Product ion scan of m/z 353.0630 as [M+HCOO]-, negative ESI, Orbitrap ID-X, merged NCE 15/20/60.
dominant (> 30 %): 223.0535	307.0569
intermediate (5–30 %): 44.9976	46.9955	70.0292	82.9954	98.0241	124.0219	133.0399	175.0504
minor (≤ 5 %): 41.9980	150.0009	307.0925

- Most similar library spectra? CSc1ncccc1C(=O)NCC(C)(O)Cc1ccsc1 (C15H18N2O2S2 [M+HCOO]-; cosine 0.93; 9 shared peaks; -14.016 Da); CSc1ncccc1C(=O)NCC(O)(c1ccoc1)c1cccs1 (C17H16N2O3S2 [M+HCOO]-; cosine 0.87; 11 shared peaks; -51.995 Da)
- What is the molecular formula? C14H16N2O2S2
- Annotate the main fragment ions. 307.0569 C14H15N2O2S2-; 223.0535 C10H11N2O2S-; 175.0504 C9H7N2O2-; 133.0399 C7H5N2O-; 82.9954 C4H3S-
- What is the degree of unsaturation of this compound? 8
- Compound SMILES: CSc1ncccc1C(=O)NCC(C)(O)c1cccs1
